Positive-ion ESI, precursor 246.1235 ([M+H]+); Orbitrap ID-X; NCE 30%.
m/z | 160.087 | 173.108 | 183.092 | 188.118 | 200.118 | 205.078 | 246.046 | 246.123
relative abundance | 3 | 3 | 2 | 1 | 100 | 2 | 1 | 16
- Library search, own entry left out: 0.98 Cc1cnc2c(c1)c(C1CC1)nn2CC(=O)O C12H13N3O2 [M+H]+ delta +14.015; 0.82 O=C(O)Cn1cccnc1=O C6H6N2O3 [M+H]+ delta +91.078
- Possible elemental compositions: C13H15N3O2 (-0.8 ppm), C10H19ClF3N (+1.7 ppm), C5H17ClFN7O (-2.0 ppm), C8H16ClN7 (+2.7 ppm), C8H15F4N3O (+4.5 ppm); 6 CHNOPSFCl formulas within 5 ppm
- So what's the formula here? C13H15N3O2
- Write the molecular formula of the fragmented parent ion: C13H16N3O2+
- Fragment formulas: 200.118 C12H14N3+
- Elucidated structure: Cc1cc(C)c2c(C3CC3)nn(CC(=O)O)c2n1
